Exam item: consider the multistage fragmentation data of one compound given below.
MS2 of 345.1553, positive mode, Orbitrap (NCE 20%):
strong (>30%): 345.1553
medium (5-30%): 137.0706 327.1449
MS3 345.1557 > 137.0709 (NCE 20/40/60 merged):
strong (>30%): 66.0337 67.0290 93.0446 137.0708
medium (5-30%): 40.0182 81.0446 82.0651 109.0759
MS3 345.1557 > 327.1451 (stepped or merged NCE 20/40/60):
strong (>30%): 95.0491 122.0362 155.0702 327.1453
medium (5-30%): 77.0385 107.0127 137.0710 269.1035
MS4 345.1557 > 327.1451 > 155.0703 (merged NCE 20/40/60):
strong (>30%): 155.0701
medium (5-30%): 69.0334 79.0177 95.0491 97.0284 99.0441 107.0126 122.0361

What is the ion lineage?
C17H21N4O4+ -(H2O)-> C17H19N4O3+
Question: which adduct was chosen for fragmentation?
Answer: [M+H]+
Question: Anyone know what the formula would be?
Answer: C17H20N4O4
Question: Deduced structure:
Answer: COc1cc(NC(=O)c2cc(N3CCOCC3)ncn2)cc(OC)c1
